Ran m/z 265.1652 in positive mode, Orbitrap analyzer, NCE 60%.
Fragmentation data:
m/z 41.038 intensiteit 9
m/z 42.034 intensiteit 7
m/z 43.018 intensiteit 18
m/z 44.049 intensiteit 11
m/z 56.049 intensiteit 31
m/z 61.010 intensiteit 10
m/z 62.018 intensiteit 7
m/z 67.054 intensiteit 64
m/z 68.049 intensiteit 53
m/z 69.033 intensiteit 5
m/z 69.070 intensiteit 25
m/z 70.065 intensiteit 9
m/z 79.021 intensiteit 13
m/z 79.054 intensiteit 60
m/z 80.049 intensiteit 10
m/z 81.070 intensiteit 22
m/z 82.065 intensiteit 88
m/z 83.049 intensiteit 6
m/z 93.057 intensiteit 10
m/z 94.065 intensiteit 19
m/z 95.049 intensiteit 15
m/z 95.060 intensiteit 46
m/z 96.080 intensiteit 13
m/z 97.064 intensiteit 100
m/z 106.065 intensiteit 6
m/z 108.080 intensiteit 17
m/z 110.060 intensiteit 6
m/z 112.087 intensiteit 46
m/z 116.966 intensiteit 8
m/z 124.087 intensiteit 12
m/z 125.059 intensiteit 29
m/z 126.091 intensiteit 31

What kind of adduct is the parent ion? [M+H]+. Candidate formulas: C8H21ClN8 (+0.6 ppm), C13H28OS2 (-0.9 ppm), C12H24O6 (+2.4 ppm), C13H20N4O2 (-2.7 ppm). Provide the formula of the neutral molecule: C13H20N4O2. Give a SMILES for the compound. Cc1c(NC(=O)C23CNCC2CCOC3)cnn1C.
